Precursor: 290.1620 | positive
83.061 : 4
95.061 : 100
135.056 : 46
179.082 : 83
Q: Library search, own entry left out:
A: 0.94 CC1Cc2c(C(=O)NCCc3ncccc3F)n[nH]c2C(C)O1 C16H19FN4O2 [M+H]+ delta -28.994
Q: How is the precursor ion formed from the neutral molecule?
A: [M+H]+
Q: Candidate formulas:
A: C12H24N3O3P (-2.8 ppm), C14H19N5O2 (+2.9 ppm), C13H24ClN3O2 (-3.4 ppm), C14H27NOS2 (+4.6 ppm), C8H21F2N5O4 (-5.0 ppm); 13 CHNOPSFCl formulas within 10 ppm
Q: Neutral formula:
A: C14H19N5O2
Q: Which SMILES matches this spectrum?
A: Cc1n[nH]cc1CNC(=O)c1n[nH]c2c1CC(C)OC2C
Q: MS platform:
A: Bruker timsTOF Pro 2
Q: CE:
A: 40 eV
